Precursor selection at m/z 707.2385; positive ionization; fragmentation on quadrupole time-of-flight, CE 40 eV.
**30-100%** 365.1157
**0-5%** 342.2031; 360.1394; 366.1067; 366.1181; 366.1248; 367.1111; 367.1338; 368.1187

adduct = [2M+Na]+
formula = C16H18N6OS
